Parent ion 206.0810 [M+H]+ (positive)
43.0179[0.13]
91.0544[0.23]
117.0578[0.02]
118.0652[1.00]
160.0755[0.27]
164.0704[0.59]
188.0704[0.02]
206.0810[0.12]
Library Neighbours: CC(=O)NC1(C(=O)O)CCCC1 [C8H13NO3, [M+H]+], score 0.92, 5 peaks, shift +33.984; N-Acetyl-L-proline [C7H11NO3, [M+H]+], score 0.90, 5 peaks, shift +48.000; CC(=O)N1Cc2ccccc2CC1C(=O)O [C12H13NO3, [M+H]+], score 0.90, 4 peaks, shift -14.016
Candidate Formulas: C9H13F2NS (+0.2 ppm), C11H11NO3 (-0.8 ppm), C6H12ClN5O (+3.3 ppm), C5H12N5O2P (+4.2 ppm)
Formula: C11H11NO3
Fragments: 164.0704 C9H10NO2+, 160.0755 C10H10NO+, 118.0652 C8H8N+, 91.0544 C7H7+, 43.0179 C2H3O+
Smiles: CC(=O)N1c2ccccc2CC1C(=O)O
Instrument: Orbitrap ID-X
Collision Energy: stepped or merged NCE 15/20/60
